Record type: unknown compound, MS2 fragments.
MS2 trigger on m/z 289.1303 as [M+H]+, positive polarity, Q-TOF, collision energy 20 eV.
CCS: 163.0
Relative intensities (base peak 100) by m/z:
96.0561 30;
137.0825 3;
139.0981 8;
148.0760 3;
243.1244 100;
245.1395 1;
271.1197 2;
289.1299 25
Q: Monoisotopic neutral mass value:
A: 288.1222
Q: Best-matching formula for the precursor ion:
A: C14H17N4O3+
Q: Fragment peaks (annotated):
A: 243.1244 C13H15N4O+, 148.0760 C9H10NO+, 139.0981 C6H11N4+, 137.0825 C6H9N4+, 96.0561 C4H6N3+
Q: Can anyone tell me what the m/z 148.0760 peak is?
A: C9H10NO+
Q: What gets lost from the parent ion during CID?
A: CH2O2 (formic acid (or H2O + CO)) to 243.1244
Q: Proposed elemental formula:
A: C14H16N4O3
Q: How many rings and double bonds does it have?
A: 9
Q: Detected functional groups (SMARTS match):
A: carboxylic acid; tertiary amine; benzene ring
Q: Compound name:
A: 4-[(2-methyl-2H-1,2,3-triazol-4-yl)methyl]-2,3,4,5-tetrahydro-1,4-benzoxazepine-5-carboxylic acid
Q: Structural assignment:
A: C1CN(Cc2cnn(C)n2)C(C(=O)O)c2ccccc2O1
